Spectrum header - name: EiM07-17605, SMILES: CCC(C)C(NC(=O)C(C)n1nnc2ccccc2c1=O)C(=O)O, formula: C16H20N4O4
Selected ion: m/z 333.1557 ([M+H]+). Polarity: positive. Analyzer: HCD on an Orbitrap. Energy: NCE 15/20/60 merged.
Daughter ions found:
[44.0493 → 22, 69.0695 → 36, 86.0962 → 49, 121.0283 → 42, 130.0863 → 18, 140.1070 → 16, 146.0599 → 79, 158.1176 → 100, 164.0707 → 49, 186.1126 → 16, 231.1493 → 33, 259.1440 → 20]
